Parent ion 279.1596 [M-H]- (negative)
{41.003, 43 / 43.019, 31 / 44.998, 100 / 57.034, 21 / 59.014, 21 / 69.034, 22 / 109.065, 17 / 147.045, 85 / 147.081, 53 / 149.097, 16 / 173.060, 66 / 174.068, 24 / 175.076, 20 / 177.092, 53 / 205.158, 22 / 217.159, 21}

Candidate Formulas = C11H25ClN4O2 (+1.0 ppm), C14H26F2OS (-1.3 ppm), C16H24O4 (-2.1 ppm); 7 CHNOPSFCl formulas within 5 ppm
Formula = C16H24O4
Fragments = 173.060 C11H9O2-, 147.045 C9H7O2-, 44.998 CHO2-
Instrument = Orbitrap ID-X
Collision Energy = NCE 60%
